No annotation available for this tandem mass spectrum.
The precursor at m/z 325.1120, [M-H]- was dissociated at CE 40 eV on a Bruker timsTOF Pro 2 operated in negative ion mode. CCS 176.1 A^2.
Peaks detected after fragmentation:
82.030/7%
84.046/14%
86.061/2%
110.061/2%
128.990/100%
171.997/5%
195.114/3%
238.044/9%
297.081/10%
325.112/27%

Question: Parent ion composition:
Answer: C16H19ClFN2O2-
Question: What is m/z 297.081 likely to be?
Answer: C14H15ClFN2O2-
Question: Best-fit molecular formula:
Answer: C16H20ClFN2O2
Question: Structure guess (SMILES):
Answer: O=C(NC1CCCC1N1CCC(O)C1)c1ccc(F)c(Cl)c1
